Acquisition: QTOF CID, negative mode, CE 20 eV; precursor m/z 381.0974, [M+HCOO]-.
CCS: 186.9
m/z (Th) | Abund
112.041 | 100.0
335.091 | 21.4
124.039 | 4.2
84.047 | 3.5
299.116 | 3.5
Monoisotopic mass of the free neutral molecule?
336.0989
Write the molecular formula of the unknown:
C15H17ClN4O3
Exercise: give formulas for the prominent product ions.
335.091 C15H16ClN4O3-; 124.039 C6H6NO2-; 112.041 C5H6NO2-
Which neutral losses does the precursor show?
CH2O2 (formic acid from the adduct) to 335.091
Top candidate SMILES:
CNC(=O)C1CC(=O)N(C2CN(C(=O)c3cncc(Cl)c3)C2)C1
